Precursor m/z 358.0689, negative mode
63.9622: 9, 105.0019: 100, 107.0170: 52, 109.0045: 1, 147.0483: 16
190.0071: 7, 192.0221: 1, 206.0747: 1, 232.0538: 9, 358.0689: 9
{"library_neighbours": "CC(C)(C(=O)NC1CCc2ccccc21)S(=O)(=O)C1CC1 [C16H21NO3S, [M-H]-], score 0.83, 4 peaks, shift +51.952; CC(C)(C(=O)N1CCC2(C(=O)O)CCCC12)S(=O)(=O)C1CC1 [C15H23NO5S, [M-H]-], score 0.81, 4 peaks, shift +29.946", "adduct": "[M-H]-", "formula": "C16H19ClFNO3S", "precursor_ion": "C16H18ClFNO3S-", "fragments": "232.0538 C13H11ClNO-, 147.0483 C6H11O2S-, 107.0170 C3H7O2S-, 105.0019 C3H5O2S-, 63.9622 O2S-", "name": "N-[2-(2-chloro-6-fluorophenyl)cyclopropyl]-2-(cyclopropanesulfonyl)-2-methylpropanamide", "smiles": "CC(C)(C(=O)NC1CC1c1c(F)cccc1Cl)S(=O)(=O)C1CC1", "instrument": "Bruker timsTOF Pro 2", "collision_energy": "stepped 20/40/60 eV", "ccs": "180.8"}
